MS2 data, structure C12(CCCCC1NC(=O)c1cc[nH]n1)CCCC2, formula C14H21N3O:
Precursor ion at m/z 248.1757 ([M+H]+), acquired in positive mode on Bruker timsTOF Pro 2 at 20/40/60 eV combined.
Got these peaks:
mz = 67.0550, abundance = 24
mz = 79.0549, abundance = 57
mz = 81.0705, abundance = 261
mz = 95.0246, abundance = 1000
mz = 95.0861, abundance = 156
mz = 112.0509, abundance = 518
mz = 137.1330, abundance = 69
mz = 248.1765, abundance = 77
